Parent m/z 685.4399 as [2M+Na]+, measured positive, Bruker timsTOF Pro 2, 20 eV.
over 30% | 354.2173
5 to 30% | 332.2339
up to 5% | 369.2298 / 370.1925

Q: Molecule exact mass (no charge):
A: 331.2260
Q: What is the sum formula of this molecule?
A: C19H29N3O2
Q: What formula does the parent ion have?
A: C38H58N6NaO4+
